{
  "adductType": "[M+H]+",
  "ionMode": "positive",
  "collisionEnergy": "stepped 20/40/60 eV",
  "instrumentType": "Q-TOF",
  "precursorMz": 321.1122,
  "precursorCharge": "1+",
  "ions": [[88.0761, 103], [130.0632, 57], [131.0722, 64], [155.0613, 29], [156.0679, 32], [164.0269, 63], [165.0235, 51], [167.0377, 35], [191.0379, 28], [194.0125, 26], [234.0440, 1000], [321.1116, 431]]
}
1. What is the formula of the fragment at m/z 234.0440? C11H9ClN3O+
2. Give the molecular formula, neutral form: C15H17ClN4O2
3. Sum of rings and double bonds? 9
4. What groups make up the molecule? urea; benzene ring; morpholine; pyrazole; aryl chloride
5. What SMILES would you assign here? Cc1cc(NC(=O)N2CCOCC2)nn1-c1ccccc1Cl
